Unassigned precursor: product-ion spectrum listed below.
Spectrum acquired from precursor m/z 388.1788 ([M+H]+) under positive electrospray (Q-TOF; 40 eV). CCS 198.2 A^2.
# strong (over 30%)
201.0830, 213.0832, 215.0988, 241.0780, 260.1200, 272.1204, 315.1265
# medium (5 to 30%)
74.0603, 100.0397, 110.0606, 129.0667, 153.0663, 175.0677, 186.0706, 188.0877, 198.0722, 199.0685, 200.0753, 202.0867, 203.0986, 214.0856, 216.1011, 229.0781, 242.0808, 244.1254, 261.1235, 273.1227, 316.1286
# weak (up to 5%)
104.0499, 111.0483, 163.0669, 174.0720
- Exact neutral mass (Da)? 387.1707
- Precursor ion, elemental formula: C19H23FN5O3+
- For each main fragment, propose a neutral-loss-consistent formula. 241.0780 C14H10FN2O+, 215.0988 C13H12FN2+, 213.0832 C13H10FN2+
- Write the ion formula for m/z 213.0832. C13H10FN2+
- From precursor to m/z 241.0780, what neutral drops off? C5H13N3O2
- Formula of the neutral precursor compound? C19H22FN5O3
- rdbe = 11
- Substructure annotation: lactam; urea; benzene ring; pyrazole; aryl fluoride
- Annotated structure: CN1C(=O)CC(CNC(=O)N2CCCO2)C1c1cnn(-c2ccc(F)cc2)c1
